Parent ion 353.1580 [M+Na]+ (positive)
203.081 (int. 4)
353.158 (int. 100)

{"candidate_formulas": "C17H22N4O3 (-1.2 ppm), C12H23ClN8O (+1.3 ppm), C14H28F2O4S (+3.5 ppm), C12H25F3N4OS (-4.1 ppm), C10H27FN6OS2 (+4.8 ppm); 22 CHNOPSFCl formulas within 5 ppm", "formula": "C17H22N4O3", "fragments": "203.081 C11H11N2O2+", "smiles": "Cn1c(=O)n(CCC(=O)N2CCCC(C(N)=O)C2)c2ccccc21", "instrument": "Orbitrap ID-X", "collision_energy": "NCE 20%"}
